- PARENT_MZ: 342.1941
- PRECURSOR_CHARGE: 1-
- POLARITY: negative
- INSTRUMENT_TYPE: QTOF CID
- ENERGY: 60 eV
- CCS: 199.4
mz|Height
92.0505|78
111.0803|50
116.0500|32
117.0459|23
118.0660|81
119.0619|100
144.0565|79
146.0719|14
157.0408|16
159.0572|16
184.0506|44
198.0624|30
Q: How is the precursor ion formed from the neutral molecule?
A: [M-H]-
Q: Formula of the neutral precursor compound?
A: C18H25N5O2
Q: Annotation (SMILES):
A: CC(OC1CCCCCC1)C(=O)Nc1ccc(Cc2nnn[nH]2)cc1
